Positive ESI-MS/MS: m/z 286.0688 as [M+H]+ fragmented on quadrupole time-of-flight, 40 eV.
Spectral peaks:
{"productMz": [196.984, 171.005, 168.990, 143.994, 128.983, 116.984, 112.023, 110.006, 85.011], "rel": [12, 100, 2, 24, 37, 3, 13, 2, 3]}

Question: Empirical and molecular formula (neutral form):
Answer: C11H15N3O2S2
Question: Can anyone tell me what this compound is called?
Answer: 3-(1-hydroxy-2-methylpropan-2-yl)-1-{5-methylthieno[2,3-d][1,3]thiazol-2-yl}urea
Question: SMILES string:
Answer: Cc1cc2sc(NC(=O)NC(C)(C)CO)nc2s1
